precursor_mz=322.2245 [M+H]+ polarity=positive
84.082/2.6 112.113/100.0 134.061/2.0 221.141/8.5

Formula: C16H27N5O2
Diagnostic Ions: 84.082 = tetrahydropyridinium (piperidine type)
Groups: tertiary amine, urea, piperidine, pyrazole
Smiles: CC1(NC(=O)Nc2cnn(CCN3CCCCC3)c2)CCOC1
Instrument: Bruker timsTOF Pro 2
Collision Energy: 40 eV
Ccs: 186.1
